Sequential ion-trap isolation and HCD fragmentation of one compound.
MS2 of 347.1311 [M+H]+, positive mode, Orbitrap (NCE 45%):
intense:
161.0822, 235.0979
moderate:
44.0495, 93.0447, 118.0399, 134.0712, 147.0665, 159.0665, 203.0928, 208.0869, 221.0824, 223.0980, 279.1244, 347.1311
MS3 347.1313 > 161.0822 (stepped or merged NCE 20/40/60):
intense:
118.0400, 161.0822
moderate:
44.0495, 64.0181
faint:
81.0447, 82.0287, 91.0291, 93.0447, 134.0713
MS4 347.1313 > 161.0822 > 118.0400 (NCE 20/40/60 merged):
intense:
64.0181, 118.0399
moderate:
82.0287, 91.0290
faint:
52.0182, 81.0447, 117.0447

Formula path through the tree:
C17H17F2N4O2+ -(C9H8F2O2)-> C8H9N4+ -(C2H5N)-> C6H4N3+
formula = C17H16F2N4O2
smiles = FC(F)Oc1cccc(C2CN(c3ncnc4[nH]ccc34)CCO2)c1
